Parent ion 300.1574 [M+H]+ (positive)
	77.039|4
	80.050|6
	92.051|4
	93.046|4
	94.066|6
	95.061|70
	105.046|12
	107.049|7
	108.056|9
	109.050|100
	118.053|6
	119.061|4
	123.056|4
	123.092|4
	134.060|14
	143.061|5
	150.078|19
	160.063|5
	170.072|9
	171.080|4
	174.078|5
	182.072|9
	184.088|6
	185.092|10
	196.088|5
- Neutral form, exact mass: 299.1495
- Which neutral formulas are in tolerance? C14H17N7O (+2.2 ppm), C13H27ClFNOS (+5.1 ppm), C18H21NO3 (-6.8 ppm), C10H23ClFN5O2 (-7.7 ppm); 28 CHNOPSFCl formulas within 10 ppm
- Identify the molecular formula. C14H17N7O
- Formula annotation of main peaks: 150.078 C6H8N5+; 134.060 C8H8NO+; 108.056 C5H6N3+; 105.046 C6H5N2+; 95.061 C5H7N2+
- Single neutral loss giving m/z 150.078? C8H10N2O
- Candidate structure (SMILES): Cc1cc(NC2CCOC2c2ccnn2C)n2ncnc2n1
- Assigned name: 5-methyl-N-[(2S,3S)-2-(1-methyl-1H-pyrazol-5-yl)oxolan-3-yl]-[1,2,4]triazolo[1,5-a]pyrimidin-7-amine
- MS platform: Bruker timsTOF Pro 2
- CE: 60 eV
- CCS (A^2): 167.9
